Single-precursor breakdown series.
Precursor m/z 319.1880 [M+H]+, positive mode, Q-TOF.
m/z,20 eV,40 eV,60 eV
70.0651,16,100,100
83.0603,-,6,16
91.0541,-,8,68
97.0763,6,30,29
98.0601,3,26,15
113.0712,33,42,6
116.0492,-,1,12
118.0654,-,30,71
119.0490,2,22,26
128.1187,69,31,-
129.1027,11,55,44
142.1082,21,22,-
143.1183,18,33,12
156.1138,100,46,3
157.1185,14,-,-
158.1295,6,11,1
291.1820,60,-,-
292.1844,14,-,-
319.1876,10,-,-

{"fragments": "143.1183 C7H15N2O+; 142.1082 C5H12N5+; 129.1027 C6H13N2O+; 113.0712 C5H9N2O+; 98.0601 C5H8NO+; 97.0763 C5H9N2+; 91.0541 C7H7+; 83.0603 C4H7N2+", "formula": "C15H22N6O2", "smiles": "C(=O)(Cn1nnc(-c2ccc(C)cc2)n1)N(C)CC(O)CNC", "name": "N-[2-hydroxy-3-(methylamino)propyl]-N-methyl-2-[5-(4-methylphenyl)-2H-1,2,3,4-tetrazol-2-yl]acetamide"}
